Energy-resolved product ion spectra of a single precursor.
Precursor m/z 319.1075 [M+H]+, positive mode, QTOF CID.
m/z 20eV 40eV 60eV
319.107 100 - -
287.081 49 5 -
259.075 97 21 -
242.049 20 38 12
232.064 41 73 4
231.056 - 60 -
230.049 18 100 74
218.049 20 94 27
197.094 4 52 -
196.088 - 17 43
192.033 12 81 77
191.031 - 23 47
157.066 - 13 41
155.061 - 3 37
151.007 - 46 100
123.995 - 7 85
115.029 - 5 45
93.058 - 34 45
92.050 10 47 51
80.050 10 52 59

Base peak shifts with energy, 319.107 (C14H16ClN6O+) first, then 151.007 (C7H4ClN2+) at the top of the ramp.
Fragments: 287.081 C13H12ClN6+, 232.064 C12H11ClN3+, 230.049 C12H9ClN3+, 218.049 C11H9ClN3+, 196.088 C12H10N3+, 192.033 C9H7ClN3+, 151.007 C7H4ClN2+, 123.995 C6H3ClN+
Formula: C14H15ClN6O
Name: 5-chloro-6-[(3S,4S)-3-methoxy-4-(1H-1,2,3-triazol-4-yl)pyrrolidin-1-yl]-2-methylpyridine-3-carbonitrile
Smiles: COC1CN(c2nc(C)c(C#N)cc2Cl)CC1c1c[nH]nn1
